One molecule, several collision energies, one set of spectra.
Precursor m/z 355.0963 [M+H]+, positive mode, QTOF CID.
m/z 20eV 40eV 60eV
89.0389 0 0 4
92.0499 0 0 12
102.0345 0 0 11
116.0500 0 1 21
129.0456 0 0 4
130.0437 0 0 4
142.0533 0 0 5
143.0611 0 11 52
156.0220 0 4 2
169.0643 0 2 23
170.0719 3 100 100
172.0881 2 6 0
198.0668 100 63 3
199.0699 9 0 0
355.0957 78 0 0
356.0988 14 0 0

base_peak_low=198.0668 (C11H8N3O+); base_peak_high=170.0719 (C10H8N3+)
- Empirical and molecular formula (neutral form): C18H15ClN4O2
- Output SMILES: COc1cc(NC(=O)c2cccc(Nc3cnccn3)c2)ccc1Cl
